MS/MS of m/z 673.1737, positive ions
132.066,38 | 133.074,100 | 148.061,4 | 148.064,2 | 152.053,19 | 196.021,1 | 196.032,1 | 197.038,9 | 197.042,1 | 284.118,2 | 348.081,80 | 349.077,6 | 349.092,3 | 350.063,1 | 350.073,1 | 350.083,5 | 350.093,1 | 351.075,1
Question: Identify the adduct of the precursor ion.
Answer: [2M+Na]+
Question: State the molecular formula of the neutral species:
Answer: C14H19N3O2S2
Question: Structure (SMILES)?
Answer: CSc1ccc(N(C)S(=O)(=O)c2cn(C(C)C)cn2)cc1
Question: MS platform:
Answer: Bruker timsTOF Pro 2
Question: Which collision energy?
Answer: 60 eV
Question: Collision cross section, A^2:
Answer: 245.2
